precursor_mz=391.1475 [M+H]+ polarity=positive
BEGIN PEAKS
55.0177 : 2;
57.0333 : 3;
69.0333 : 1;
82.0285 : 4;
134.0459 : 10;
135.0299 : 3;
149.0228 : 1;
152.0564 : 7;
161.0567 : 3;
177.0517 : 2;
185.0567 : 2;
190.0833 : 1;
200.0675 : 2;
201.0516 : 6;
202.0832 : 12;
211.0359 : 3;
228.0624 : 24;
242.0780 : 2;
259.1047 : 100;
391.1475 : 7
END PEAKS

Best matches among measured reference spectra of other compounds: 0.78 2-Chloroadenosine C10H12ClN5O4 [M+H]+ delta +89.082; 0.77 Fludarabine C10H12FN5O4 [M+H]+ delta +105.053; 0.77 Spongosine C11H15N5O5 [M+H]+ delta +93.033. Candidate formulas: C15H18N8O5 (+0.5 ppm), C13H27ClN2O9 (-0.7 ppm), C31H18 (-1.6 ppm), C15H26F3O6P (-4.3 ppm); 70 CHNOPSFCl formulas within 5 ppm. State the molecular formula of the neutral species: C15H18N8O5. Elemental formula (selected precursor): C15H19N8O5+. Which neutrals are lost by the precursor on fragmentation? C5H8O4 (an anhydropentose) to 259.1047. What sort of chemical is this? Nucleosides, nucleotides, and analogues / Purine nucleosides. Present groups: amide, alcohol, imidazole, pyrazole, pyrimidine. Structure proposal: CNC(=O)c1cnn(-c2nc(N)c3ncn(C4OC(CO)C(O)C4O)c3n2)c1. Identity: Regadenoson. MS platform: Orbitrap ID-X. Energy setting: merged NCE 20/30/60.
